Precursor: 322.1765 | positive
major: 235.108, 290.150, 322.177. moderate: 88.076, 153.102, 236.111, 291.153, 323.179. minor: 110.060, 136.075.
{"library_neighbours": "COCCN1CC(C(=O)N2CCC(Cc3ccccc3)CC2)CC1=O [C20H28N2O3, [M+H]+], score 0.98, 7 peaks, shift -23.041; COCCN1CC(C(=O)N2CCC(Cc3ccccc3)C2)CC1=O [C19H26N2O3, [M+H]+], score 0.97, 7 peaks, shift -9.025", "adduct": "[M+H]+", "candidate_formulas": "C16H29ClFNS (-0.3 ppm), C9H23N9O2S (-1.0 ppm), C16H23N3O4 (+1.1 ppm), C19H22F3N (-3.8 ppm), C7H22F3N9S (+6.6 ppm); 25 CHNOPSFCl formulas within 10 ppm", "formula": "C16H23N3O4", "smiles": "COCCN1CC(C(=O)N2CCCC2c2cc(C)no2)CC1=O", "instrument": "Bruker timsTOF Pro 2", "collision_energy": "20 eV", "ccs": "169.4"}
